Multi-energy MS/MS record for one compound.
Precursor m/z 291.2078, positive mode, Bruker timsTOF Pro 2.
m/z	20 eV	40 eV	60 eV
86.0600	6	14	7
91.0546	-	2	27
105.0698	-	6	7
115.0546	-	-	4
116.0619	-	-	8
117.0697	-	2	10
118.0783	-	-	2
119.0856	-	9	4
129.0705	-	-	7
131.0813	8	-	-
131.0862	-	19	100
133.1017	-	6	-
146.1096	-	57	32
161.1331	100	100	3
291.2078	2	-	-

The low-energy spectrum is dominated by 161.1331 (C12H17+), the high-energy spectrum by 131.0862 (C10H11+).
Precursor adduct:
[M+H]+
Peak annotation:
161.1331 C12H17+; 146.1096 C11H14+; 131.0862 C10H11+; 91.0546 C7H7+; 86.0600 C4H8NO+
Molecular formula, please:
C17H26N2O2
Translate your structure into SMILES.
C(C)(C)(C)c1ccc(C(C)NC(=O)C2COCCN2)cc1
